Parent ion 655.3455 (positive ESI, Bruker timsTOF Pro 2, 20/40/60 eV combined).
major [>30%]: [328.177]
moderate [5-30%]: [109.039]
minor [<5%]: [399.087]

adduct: [2M+H]+
neutral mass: 327.1695
formula: C17H21N5O2
fragments: 328.177 C17H22N5O2+, 109.039 C5H5N2O+
smiles: Cc1ccc(C(=O)N2CCC(NC(=O)c3cnn(C)c3)CC2)cn1
name: 1-methyl-N-[1-(6-methylpyridine-3-carbonyl)piperidin-4-yl]-1H-pyrazole-4-carboxamide
